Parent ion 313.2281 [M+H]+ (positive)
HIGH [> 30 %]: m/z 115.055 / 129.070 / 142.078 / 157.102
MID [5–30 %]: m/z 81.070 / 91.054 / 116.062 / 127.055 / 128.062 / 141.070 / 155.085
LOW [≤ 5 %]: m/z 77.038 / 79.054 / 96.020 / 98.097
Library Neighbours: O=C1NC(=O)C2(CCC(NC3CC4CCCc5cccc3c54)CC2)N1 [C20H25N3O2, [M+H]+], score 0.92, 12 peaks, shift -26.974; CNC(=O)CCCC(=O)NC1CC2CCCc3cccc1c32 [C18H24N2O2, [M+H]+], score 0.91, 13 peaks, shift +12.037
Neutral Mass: 312.2202
Formula: C20H28N2O
Fragments: 157.102 C12H13+, 142.078 C11H10+, 141.070 C11H9+, 129.070 C10H9+, 128.062 C10H8+, 116.062 C9H8+, 115.055 C9H7+, 91.054 C7H7+
Smiles: C(C)(=O)NC1CCC(NC2CC3CCCc4cccc2c43)CC1
Instrument: Bruker timsTOF Pro 2
Collision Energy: 60 eV
Ccs: 178.4
